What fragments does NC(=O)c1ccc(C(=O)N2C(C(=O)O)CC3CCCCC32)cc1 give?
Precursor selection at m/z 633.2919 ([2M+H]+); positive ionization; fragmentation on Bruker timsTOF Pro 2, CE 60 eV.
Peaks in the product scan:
MAJOR [>30%]	148.0400
MODERATE [5-30%]	124.1125	271.1442
MINOR [<5%]	165.0664	317.1490
Ion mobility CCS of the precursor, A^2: 246.7
